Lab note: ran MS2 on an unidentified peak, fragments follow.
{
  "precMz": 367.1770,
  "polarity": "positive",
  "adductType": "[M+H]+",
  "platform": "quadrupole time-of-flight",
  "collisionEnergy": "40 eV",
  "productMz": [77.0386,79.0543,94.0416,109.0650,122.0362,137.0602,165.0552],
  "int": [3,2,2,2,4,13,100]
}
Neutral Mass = 366.1692
Formula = C20H22N4O3
Groups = amide, methoxy, benzene ring, pyridine, piperidine
Smiles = c12ccccn1c(C1CCN(C(=O)c3ccc(OC)c(OC)c3)CC1)nn2
